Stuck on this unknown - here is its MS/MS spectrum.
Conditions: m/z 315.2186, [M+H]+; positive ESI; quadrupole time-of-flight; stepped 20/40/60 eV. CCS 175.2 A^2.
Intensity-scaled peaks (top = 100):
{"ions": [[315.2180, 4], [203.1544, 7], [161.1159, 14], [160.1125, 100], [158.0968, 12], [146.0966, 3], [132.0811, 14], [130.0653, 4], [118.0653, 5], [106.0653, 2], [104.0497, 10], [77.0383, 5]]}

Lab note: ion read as [M+H]+, so M = 315.2186 - 1.0073 = 314.2113 Da.
Within 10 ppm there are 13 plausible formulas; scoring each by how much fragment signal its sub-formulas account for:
C18H26N4O +2.1 ppm, 89%
C8H24F2N10O +3.4 ppm, 73%
C8H27FN10S -3.7 ppm, 73%
C11H23FN10 +7.0 ppm, 83%
Highest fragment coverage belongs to C18H26N4O, which deviates by +2.1 ppm and has RDBE 8.
Consistent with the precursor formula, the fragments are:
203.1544 C13H19N2+, loss of C5H8N2O
160.1125 C11H14N+, loss of C7H13N3O
158.0968 C11H12N+, loss of C7H15N3O
132.0811 C9H10N+, loss of C9H17N3O
104.0497 C7H6N+, loss of C11H21N3O
Interpreted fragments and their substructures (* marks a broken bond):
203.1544 *CN(C)C1CCCN(c2ccccc2)C1
160.1125 *C1CCCN(c2ccccc2)C1
158.0968 *C1CCCN(c2ccccc2)C1
Structure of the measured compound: N-methyl-1-phenyl-N-{[5-(propan-2-yl)-1,3,4-oxadiazol-2-yl]methyl}piperidin-3-amine, C18H26N4O, CC(C)c1nnc(CN(C)C2CCCN(c3ccccc3)C2)o1.
